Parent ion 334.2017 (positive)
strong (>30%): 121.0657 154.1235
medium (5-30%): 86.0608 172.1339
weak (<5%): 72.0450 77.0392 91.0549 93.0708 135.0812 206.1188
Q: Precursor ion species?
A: [M+H]+
Q: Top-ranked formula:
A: C19H27NO4
Q: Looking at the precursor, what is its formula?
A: C19H28NO4+
Q: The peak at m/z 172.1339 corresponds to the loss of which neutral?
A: C10H10O2
Q: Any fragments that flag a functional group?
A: 121.0657 = methoxybenzyl
Q: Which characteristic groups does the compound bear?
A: amide; alcohol; methoxy; benzene ring; morpholine
Q: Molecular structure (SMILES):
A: COc1ccc(CCC(=O)N2CCOCC2C2CCCC2O)cc1
Q: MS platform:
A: Bruker timsTOF Pro 2
Q: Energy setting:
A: 40 eV
Q: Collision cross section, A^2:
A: 174.4
